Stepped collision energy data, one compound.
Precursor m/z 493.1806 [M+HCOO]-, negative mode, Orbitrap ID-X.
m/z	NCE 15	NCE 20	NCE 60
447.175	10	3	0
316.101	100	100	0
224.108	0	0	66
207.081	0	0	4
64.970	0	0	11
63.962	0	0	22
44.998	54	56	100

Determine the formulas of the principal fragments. 316.101 C17H18NO3S-, 224.108 C15H14NO-, 64.970 HO2S-, 63.962 O2S-
What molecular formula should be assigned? C26H28N2O3S
Report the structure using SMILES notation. O=C(CC(c1ccccc1)c1ccccc1)NCCS(=O)(=O)N1CCc2ccccc2C1
